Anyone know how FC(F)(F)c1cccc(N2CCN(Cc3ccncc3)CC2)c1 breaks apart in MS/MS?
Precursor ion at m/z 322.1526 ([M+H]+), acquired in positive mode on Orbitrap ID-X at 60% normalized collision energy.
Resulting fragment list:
+++ > 30 % | 188.0683 [C9H9F3N+]
++ 5–30 % | 80.0491 [C5H6N+]	92.0491 [C6H6N+]
+ ≤ 5 % | 70.0647 [C4H8N+]	106.0648 [C7H8N+]	172.0371 [C8H5F3N+]	200.0682 [C10H9F3N+]
